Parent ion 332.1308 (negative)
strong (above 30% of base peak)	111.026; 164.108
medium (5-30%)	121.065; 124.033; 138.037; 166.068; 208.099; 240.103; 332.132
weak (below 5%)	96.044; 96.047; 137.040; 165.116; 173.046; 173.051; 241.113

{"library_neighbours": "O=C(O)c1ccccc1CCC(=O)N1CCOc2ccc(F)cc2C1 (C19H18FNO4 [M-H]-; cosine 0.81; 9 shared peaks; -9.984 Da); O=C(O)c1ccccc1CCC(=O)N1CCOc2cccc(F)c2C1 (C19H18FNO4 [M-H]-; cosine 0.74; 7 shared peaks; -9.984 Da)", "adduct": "[M-H]-", "formula": "C18H20FNO4", "smiles": "O=C(O)C12CCC(C(=O)N3CCOc4cccc(F)c4C3)(CC1)C2", "instrument": "Bruker timsTOF Pro 2", "collision_energy": "40 eV", "ccs": "185.9"}
